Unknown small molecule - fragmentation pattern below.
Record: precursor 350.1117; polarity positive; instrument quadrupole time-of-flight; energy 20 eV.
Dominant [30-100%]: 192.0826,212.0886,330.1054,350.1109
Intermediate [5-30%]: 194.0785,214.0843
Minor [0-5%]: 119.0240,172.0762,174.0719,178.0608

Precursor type [M+H]+; M(neutral) = 350.1117 - 1.0073 = 349.1044 Da.
88 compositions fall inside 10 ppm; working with C17H14F3N3O2 (+1.8 ppm; RDBE 11).
Fragment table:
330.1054 C17H14F2N3O2+, loss of hydrogen fluoride (FH)
214.0843 C11H11F3N+, loss of C6H4N2O2
212.0886 C11H12F2NO+, loss of C6H3FN2O
172.0762 C11H10NO+, loss of C6H5F3N2O
119.0240 C6H3N2O+, loss of C11H12F3NO
Observed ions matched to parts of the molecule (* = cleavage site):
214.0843 *C1CC(c2ccccc2C(F)(F)F)N(*)C1
119.0240 *C(=O)c1cc(C#N)c[nH]1
Solution: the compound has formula C17H14F3N3O2 and SMILES c1ccc(C(F)(F)F)c(C2CC(O)CN2C(=O)c2cc(C#N)c[nH]2)c1.
